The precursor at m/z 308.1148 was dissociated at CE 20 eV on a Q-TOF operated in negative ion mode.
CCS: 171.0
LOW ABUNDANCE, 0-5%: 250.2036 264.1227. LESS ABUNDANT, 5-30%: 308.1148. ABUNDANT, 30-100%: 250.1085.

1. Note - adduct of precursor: [M-H]-
2. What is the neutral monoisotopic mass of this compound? 309.1212
3. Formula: C15H19NO6
4. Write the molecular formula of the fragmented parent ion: C15H18NO6-
5. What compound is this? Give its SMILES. COC1CN(C(=O)c2cccc(OCC(=O)O)c2)CC1OC
